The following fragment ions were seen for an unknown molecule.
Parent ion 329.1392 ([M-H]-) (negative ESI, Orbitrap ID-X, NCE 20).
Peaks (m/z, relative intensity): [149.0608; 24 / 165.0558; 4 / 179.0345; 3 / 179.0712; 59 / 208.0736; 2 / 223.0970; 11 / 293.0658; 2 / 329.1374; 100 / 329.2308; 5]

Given [M-H]-, one obtains M = 329.1392 + 1.0073 = 330.1465 Da.
How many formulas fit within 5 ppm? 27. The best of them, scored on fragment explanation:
C17H24F2O2S -0.1 ppm, 98%
C19H22O5 -0.7 ppm, 98%
C14H23ClN4O3 +1.8 ppm, 98%
C16H23FO6 -4.2 ppm, 98%
Parsimony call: C19H22O5 (-0.7 ppm, RDBE 9) beats C16H23FO6, which covers the fragments equally but needs more heteroatom kinds.
Going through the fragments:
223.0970 C12H15O4-, loss of C7H6O
179.0712 C10H11O3-, loss of C9H10O2
165.0558 C9H9O3-, loss of C10H12O2
149.0608 C9H9O2-, loss of C10H12O3
Pieces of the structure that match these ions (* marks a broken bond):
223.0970 *CC(=O)OCCCc1ccc(O)c(OC)c1
179.0712 *COC(=O)CCc1ccc(O)cc1
165.0558 *OC(=O)CCc1ccc(O)cc1
149.0608 *C(=O)CCc1ccc(O)cc1
The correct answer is 3-(4-hydroxy-3-methoxyphenyl)propyl 3-(4-hydroxyphenyl)propanoate, C19H22O5, SMILES O(CCCc1ccc(O)c(OC)c1)C(=O)CCc1ccc(O)cc1.
Which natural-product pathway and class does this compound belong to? Shikimates and Phenylpropanoids; Diarylheptanoids
